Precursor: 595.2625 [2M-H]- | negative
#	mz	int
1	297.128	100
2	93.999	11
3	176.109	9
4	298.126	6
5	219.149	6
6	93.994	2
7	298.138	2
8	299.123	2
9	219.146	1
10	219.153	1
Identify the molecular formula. C14H22N2O3S. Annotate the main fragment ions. 219.149 C13H19N2O-, 176.109 C11H14NO-. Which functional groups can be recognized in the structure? amide, sulfonamide, benzene ring. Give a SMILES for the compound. CC(C)(C)c1ccc(C(=O)NCCNS(C)(=O)=O)cc1. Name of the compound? 4-tert-butyl-N-(2-methanesulfonamidoethyl)benzamide. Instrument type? Bruker timsTOF Pro 2. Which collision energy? stepped 20/40/60 eV. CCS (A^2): 240.8.
